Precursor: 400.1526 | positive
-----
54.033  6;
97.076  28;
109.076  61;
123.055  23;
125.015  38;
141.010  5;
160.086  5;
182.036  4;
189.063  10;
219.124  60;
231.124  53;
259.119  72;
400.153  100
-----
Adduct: [M+H]+
Q: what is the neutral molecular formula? C20H22ClN5O2
Top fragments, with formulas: 259.119 C13H15N4O2+, 231.124 C12H15N4O+, 219.124 C11H15N4O+, 125.015 C7H6Cl+, 123.055 C6H7N2O+, 109.076 C6H9N2+, 97.076 C5H9N2+, 54.033 C3H4N+
Proposed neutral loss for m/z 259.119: C7H8ClN
Translate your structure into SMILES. Cc1cc(C)n(-c2nc(C)c(C)c(=O)n2CC(=O)NCc2ccccc2Cl)n1
Which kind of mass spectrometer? Orbitrap ID-X
CE: NCE 20/30/60 merged
